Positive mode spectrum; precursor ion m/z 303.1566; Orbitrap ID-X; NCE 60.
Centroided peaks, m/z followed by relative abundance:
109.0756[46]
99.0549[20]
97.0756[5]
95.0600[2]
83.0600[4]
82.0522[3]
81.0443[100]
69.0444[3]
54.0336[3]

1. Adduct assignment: [M+H]+
2. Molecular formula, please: C14H18N6O2
3. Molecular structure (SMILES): o1nc(C)c2c(N(CCO)Cc3ccnn3CC)ncnc12
